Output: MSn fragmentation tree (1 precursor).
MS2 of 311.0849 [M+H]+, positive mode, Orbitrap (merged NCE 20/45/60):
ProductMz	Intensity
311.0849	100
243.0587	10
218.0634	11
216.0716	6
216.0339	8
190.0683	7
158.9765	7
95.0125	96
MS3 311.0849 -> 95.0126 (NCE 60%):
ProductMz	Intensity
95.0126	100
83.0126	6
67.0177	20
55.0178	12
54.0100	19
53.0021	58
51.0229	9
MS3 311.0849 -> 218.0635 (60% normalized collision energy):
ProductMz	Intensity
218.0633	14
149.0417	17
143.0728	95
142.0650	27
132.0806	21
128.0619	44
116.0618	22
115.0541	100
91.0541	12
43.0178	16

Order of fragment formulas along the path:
C17H15N2O2S+ -(C12H12N2S)-> C5H3O2+
Which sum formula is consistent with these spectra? C17H14N2O2S
Any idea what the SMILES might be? Cn1c2c(sc1=NC(=O)c1ccco1)CCc1ccccc1-2
